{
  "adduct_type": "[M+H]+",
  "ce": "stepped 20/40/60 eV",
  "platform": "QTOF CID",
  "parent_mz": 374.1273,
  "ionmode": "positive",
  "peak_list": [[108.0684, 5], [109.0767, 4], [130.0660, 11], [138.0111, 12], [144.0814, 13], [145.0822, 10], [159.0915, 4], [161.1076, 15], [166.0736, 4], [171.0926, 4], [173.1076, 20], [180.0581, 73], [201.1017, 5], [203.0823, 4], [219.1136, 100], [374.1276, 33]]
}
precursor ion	C19H21ClN3O3+
formula	C19H20ClN3O3
groups	amide; lactam; alcohol; aniline nitrogen; benzene ring; aryl chloride
smiles	C(=O)(CO)Nc1cccc(NC2CCCN(c3ccccc3Cl)C2=O)c1
